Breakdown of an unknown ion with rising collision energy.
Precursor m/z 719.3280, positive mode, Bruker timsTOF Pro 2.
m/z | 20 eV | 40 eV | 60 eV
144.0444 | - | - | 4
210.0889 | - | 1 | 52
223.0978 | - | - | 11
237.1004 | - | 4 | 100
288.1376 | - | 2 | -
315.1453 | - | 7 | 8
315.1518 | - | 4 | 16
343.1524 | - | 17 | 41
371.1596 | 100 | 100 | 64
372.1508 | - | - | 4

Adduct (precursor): [2M+Na]+
Molecular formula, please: C19H20N6O
Elucidated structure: C1(NC(=O)c2ccccc2)(c2nnn(Cc3ccncc3)n2)CCCC1
